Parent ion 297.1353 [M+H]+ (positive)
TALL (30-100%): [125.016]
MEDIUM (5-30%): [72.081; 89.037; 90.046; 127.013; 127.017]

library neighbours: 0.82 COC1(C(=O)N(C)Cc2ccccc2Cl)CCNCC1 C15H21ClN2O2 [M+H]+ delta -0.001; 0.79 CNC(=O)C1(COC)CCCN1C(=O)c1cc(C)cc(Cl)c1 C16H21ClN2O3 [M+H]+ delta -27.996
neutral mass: 296.1292
candidate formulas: C13H25FO2S2 (+0.1 ppm), C15H21ClN2O2 (-3.8 ppm), C16H24OS2 (+3.9 ppm), C15H20O6 (+6.9 ppm); 29 CHNOPSFCl formulas within 10 ppm
formula: C15H21ClN2O2
rdbe: 6
smiles: CC(=O)NC(C(=O)N(C)Cc1cccc(Cl)c1)C(C)C
instrument: Bruker timsTOF Pro 2
collision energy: 60 eV
